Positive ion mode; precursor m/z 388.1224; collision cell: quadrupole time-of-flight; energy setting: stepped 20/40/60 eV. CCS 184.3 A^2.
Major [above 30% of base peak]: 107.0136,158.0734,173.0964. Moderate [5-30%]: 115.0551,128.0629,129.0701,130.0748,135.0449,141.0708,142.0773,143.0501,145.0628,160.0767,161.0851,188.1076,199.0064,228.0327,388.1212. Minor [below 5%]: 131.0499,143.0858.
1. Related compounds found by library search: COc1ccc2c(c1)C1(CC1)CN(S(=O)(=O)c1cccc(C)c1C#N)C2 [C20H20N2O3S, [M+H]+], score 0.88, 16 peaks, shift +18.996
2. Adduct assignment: [M+H]+
3. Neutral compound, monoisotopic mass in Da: 387.1140
4. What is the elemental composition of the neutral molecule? C20H21NO5S
5. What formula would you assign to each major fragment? 173.0964 C12H13O+, 158.0734 C11H10O+, 107.0136 C6H3O2+
6. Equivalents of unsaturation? 11
7. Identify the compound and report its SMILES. COc1ccc2c(c1)C1(CC1)CN(S(=O)(=O)c1cccc3c1OCCO3)C2
